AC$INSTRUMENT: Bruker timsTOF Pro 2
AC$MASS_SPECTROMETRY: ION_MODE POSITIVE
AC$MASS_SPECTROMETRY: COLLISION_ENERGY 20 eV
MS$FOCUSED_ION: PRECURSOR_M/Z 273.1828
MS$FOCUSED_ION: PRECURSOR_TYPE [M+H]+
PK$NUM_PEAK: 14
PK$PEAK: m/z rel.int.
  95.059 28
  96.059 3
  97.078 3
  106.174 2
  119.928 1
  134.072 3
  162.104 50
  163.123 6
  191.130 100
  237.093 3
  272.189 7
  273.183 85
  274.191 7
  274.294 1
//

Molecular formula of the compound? C14H20N6. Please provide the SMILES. C1(CNCc2nccn2C)CCCN1c1cccnn1.
